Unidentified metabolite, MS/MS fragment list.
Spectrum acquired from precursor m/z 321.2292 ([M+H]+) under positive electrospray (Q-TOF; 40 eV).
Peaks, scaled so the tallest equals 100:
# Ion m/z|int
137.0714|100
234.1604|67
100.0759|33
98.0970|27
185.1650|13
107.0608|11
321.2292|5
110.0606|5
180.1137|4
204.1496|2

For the [M+H]+ case the neutral comes to 321.2292 - 1.0073 = 320.2219 Da.
Entry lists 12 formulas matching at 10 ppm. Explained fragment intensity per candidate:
C17H28N4O2 +2.2 ppm, 100%
C12H29ClN8 +4.8 ppm, 55%
C10H25FN10O +7.0 ppm, 56%
Formula C17H28N4O2 matches the most product ion signal (+2.2 ppm, 6 rings plus double bonds).
Major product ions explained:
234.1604 C13H20N3O+, loss of morpholine (C4H9NO)
185.1650 C10H21N2O+, loss of C7H8N2O
137.0714 C7H9N2O+, loss of C10H20N2O
100.0759 C5H10NO+, loss of C12H19N3O; methylene-morpholinium
98.0970 C6H12N+, loss of C11H17N3O2
Identified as C1CC(CN2CCOCC2)CN(Cc2n[nH]c3c2COCC3)C1 (molecular formula C17H28N4O2).
Isomeric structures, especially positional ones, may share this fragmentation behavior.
